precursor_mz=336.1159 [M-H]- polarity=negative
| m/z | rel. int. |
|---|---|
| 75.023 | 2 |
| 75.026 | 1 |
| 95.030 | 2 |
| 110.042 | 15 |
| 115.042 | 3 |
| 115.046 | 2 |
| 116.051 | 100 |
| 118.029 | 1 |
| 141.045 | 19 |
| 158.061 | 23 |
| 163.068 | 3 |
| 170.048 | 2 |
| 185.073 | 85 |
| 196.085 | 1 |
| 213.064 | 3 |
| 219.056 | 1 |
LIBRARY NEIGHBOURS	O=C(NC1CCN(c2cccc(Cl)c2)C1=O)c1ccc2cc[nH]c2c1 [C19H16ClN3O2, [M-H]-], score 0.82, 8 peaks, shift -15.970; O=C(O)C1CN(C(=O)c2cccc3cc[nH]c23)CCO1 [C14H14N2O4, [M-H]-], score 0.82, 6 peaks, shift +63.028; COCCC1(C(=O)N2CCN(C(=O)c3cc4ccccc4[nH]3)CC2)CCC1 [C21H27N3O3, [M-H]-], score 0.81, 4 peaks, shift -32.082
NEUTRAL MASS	337.1227
FORMULA	C19H16FN3O2
FRAGMENTS	158.061 C10H8NO-; 141.045 C9H5N2-; 116.051 C8H6N-
SMILES	N#CCc1cccc(C(=O)NC2CCN(c3ccccc3F)C2=O)c1
INSTRUMENT	Bruker timsTOF Pro 2
COLLISION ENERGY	40 eV
CCS	186.3
